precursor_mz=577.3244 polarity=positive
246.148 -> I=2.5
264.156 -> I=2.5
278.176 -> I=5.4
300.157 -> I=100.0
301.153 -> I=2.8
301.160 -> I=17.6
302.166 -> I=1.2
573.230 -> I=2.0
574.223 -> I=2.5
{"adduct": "[2M+Na]+", "formula": "C16H23NO3", "rdbe": "6", "groups": "amide; methoxy; benzene ring", "name": "N-[(1R,2S)-2-(methoxymethyl)cyclobutyl]-2-[3-(methoxymethyl)phenyl]acetamide", "smiles": "C(=O)(Cc1cccc(COC)c1)NC1CCC1COC", "instrument": "Bruker timsTOF Pro 2", "collision_energy": "20 eV", "ccs": "232.3"}
